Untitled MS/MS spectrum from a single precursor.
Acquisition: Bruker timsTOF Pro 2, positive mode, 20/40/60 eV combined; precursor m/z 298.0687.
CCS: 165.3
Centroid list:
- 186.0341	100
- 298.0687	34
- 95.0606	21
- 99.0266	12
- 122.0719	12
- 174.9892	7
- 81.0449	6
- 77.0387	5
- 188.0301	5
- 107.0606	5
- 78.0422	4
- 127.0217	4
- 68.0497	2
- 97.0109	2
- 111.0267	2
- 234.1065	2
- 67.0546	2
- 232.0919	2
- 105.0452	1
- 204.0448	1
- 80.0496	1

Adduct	[M+H]+
Formula	C12H15N3O2S2
Smiles	CCc1ccc(S(=O)(=O)Nc2nc(C)cc(C)n2)s1
